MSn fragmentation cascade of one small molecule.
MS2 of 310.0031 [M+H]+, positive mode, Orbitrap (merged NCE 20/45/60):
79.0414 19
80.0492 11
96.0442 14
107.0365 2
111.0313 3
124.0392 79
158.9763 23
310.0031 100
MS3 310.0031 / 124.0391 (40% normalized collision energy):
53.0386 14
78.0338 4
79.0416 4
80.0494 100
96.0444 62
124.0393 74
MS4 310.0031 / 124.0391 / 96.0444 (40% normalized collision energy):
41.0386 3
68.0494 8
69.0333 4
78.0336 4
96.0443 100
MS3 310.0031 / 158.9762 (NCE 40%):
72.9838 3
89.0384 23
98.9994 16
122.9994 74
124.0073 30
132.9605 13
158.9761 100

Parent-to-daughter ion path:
C14H10Cl2NO3+, minus C8H4Cl2O gives C6H6NO2+, minus CO gives C5H6NO+
C14H10Cl2NO3+, minus C7H5NO3 gives C7H5Cl2+
MolecularFormula: C14H9Cl2NO3
Give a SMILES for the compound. O=C(COC(=O)c1ccncc1)c1ccc(Cl)c(Cl)c1
